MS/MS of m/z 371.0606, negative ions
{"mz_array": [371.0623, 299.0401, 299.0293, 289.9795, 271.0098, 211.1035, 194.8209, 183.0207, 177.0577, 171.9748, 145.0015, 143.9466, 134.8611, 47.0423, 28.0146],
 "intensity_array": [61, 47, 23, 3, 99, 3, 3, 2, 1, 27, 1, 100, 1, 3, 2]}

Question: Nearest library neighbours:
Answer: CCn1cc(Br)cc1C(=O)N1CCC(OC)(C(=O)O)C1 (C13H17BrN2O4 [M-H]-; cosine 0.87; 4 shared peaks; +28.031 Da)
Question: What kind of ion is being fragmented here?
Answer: [M-H]-
Question: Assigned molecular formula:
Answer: C15H21BrN2O4
Question: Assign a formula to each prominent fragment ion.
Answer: 299.0401 C12H16BrN2O2-; 271.0098 C10H12BrN2O2-; 143.9466 C4H3BrN-
Question: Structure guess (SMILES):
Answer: CCn1cc(Br)cc1C(=O)N(CCC(=O)O)C1CCOCC1
Question: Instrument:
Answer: Bruker timsTOF Pro 2
Question: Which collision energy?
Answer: stepped 20/40/60 eV
Question: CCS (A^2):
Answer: 189.0
